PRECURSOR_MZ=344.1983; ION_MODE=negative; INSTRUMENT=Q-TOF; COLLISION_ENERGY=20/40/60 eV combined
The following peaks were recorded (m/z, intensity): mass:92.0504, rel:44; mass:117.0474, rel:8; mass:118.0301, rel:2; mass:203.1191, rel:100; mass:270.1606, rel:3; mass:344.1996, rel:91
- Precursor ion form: [M-H]-
- Write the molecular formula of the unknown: C19H27N3O3
- Identify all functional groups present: amide, alcohol, tertiary amine, benzene ring, piperidine
- Structure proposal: O=C(CN1CCC(O)CC1)Nc1ccccc1C(=O)NC1CCCC1
